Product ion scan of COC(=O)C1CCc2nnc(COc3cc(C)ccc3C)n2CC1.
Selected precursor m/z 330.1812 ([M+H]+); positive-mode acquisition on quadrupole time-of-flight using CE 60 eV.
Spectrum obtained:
data = {81.0452: 46, 82.0527: 75, 97.0641: (67, "C6H9O+"), 122.0717: (1000, "C6H8N3+"), 134.0721: (25, "C7H8N3+"), 136.0873: (74, "C7H10N3+"), 148.0872: (37, "C8H10N3+"), 150.1031: (206, "C8H12N3+")}
CCS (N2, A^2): 182.1
